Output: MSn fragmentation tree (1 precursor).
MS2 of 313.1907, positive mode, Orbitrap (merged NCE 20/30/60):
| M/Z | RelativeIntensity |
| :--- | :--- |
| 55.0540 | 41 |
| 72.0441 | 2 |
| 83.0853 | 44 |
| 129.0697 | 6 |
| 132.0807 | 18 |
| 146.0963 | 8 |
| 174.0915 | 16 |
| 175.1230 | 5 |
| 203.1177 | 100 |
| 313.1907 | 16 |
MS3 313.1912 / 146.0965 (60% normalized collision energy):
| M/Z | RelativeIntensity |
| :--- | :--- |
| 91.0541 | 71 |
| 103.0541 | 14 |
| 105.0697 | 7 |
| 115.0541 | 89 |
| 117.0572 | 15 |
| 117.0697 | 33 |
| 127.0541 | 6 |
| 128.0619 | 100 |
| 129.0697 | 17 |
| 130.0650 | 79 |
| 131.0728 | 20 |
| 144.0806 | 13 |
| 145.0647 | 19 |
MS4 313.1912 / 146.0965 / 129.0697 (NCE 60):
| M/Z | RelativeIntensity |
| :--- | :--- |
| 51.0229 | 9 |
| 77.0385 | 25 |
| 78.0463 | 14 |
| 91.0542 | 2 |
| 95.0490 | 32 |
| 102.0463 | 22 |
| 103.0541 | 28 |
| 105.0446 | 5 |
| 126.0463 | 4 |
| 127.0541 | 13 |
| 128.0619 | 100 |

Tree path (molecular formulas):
C19H25N2O2+, minus C9H13NO2 gives C10H12N+, minus H3N gives C10H9+
1. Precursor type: [M+H]+
2. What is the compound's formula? C19H24N2O2
3. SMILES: O=C(C1CCCCC1)N1CC(=O)N2CCc3ccccc3C2C1
4. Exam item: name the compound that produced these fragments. Praziquantel
